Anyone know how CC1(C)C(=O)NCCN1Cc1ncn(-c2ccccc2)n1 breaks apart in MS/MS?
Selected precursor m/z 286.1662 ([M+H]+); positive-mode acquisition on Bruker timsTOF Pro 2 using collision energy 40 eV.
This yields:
tall: [158.072; 103.055; 201.114]
medium: [131.061; 112.076; 113.108; 77.039]
short: [215.129; 172.087]
Collision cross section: 171.0
